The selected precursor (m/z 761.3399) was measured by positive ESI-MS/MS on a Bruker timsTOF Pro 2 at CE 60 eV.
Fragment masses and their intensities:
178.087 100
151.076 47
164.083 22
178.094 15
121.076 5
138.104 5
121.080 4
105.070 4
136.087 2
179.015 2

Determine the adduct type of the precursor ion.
[2M+H]+
MolecularFormula:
C18H22F2N4O3
Parent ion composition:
C36H45F4N8O6+
Annotated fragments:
121.076 C7H9N2+, 105.070 C8H9+
What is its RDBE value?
9
Structure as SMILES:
CCOc1cccc(CNC(=O)NC2CCc3[nH]ncc3C2)c1OC(F)F
